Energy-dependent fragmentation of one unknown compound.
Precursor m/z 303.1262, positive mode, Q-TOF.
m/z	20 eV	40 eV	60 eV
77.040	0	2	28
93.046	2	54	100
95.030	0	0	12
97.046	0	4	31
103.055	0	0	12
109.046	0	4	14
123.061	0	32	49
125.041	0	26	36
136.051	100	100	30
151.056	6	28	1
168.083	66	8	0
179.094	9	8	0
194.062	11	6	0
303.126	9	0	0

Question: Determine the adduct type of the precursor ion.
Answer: [M+H]+
Question: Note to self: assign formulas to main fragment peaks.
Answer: 194.062 C10H9FNO2+; 168.083 C9H11FNO+; 151.056 C9H8FO+; 125.041 C7H6FO+; 123.061 C8H8F+; 109.046 C7H6F+; 97.046 C6H6F+; 95.030 C6H4F+
Question: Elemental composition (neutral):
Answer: C15H15FN4O2
Question: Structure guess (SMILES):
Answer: O1CCN(C(=O)NCc2ncccn2)Cc2ccc(F)cc21
Question: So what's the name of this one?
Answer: 8-fluoro-N-[(pyrimidin-2-yl)methyl]-2,3,4,5-tetrahydro-1,4-benzoxazepine-4-carboxamide
